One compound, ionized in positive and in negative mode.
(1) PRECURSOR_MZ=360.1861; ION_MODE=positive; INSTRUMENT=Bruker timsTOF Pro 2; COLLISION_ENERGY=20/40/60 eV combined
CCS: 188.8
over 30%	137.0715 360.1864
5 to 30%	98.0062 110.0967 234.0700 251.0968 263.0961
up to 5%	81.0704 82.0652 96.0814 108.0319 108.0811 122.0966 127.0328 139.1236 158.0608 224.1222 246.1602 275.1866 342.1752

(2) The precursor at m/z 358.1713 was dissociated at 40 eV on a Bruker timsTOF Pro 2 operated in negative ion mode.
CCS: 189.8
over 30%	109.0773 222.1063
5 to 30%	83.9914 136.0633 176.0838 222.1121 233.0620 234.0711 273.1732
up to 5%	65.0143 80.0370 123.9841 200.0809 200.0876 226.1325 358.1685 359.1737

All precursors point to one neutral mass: 359.1788 from 360.1861 as [M+H]+, 359.1786 from 358.1713 as [M-H]-.
What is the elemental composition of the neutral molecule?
C18H25N5OS
Peak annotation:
from the [M-H]- precursor, 273.1732 C15H21N4O-; 222.1063 C11H16N3S-; 176.0838 C9H10N3O-; 109.0773 C6H9N2-; 83.9914 C3H2NS-
Give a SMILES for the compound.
CCCc1cc(C(=O)N(Cc2nccs2)C2CC23CCNCC3)[nH]n1
